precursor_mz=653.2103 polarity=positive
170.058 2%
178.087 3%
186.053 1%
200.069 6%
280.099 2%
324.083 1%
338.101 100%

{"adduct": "[2M+Na]+", "formula": "C17H17NO5", "smiles": "c1(C(=O)NCCOc2ccc3c(c2)OCO3)ccccc1OC", "name": "N-[2-(1,3-dioxaindan-5-yloxy)ethyl]-2-methoxybenzamide", "instrument": "Bruker timsTOF Pro 2", "collision_energy": "60 eV", "ccs": "243.2"}
